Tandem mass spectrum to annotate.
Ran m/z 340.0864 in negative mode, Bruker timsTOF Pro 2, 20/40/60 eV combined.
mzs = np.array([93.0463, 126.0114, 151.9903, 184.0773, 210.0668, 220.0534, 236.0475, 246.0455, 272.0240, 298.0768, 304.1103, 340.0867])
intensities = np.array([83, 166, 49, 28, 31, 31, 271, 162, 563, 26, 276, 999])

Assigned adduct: [M-H]-. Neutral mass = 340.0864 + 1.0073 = 341.0937 Da.
Only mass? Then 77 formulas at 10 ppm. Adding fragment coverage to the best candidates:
C11H16ClN9S -0.3 ppm, 100%
C10H18Cl2FN7O +0.8 ppm, 100%
C13H19ClF3N3S -1.0 ppm, 100%
C18H16ClN3O2 +1.7 ppm, 100%
Fragment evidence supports C18H16ClN3O2 and C11H16ClN9S equally; accepted formula C18H16ClN3O2 at +1.7 ppm with RDBE 12.
Breaking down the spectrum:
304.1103 C18H14N3O2-, loss of hydrogen chloride (ClH)
272.0240 C13H7ClN3O2-, loss of C5H8
246.0455 C12H9ClN3O-, loss of C6H6O
220.0534 C12H11ClNO-, loss of C6H4N2O
210.0668 C12H8N3O-, loss of C6H7ClO
151.9903 C7H3ClNO-, loss of C11H12N2O
126.0114 C6H5ClN-, loss of C12H10N2O2
93.0463 C5H5N2-, loss of C13H10ClNO2
For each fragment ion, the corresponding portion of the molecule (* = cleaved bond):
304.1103 *c1cc(NC(=O)CCCC#C)ccc1C(=O)Nc1cccnc1
272.0240 *C(=O)Nc1ccc(C(=O)Nc2cccnc2)c(Cl)c1
246.0455 *Nc1ccc(C(=O)Nc2cccnc2)c(Cl)c1
220.0534 *c1ccc(NC(=O)CCCC#C)cc1Cl
The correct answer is 2-chloro-4-(hex-5-ynamido)-N-(pyridin-3-yl)benzamide, C18H16ClN3O2, SMILES n1cccc(NC(=O)c2ccc(NC(=O)CCCC#C)cc2Cl)c1.
